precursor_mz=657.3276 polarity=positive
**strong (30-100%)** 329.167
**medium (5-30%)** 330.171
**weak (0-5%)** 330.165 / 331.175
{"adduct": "[2M+H]+", "neutral_mass": "328.1587", "formula": "C19H21FN2O2", "instrument": "Bruker timsTOF Pro 2", "collision_energy": "20 eV", "ccs": "246.2"}
